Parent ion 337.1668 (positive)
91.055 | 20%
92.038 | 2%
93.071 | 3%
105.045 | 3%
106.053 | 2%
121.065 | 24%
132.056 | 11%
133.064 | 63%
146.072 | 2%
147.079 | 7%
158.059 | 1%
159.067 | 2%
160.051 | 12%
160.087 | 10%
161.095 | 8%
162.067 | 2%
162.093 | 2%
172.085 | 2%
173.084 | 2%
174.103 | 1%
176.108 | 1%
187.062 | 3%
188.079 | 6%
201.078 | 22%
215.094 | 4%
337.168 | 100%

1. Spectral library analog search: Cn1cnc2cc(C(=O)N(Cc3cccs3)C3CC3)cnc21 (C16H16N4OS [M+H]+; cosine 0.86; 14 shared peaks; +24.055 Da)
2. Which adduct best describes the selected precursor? [M+H]+
3. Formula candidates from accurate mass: C19H20N4O2 (+2.7 ppm), C16H21F5N2 (-8.8 ppm), C13H25ClN4O4 (+9.2 ppm); 43 CHNOPSFCl formulas within 10 ppm
4. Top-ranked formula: C19H20N4O2
5. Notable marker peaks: 91.055 = benzyl/tropylium
6. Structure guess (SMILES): c1ccc(CN(C(=O)c2cnc3c(c2)ncn3C)C2CC2)c(OC)c1
7. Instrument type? Bruker timsTOF Pro 2
8. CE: stepped 20/40/60 eV
9. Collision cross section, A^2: 186.7
